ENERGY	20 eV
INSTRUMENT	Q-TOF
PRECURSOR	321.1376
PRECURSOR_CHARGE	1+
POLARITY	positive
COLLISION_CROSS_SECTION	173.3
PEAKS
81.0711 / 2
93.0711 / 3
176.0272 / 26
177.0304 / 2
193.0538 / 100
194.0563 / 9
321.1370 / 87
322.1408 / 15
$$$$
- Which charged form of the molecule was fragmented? [M+H]+
- Suggest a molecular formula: C17H21ClN2O2
- Identify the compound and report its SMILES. OCCC1(NCc2cc(Cl)cc3cccnc23)CCOCC1
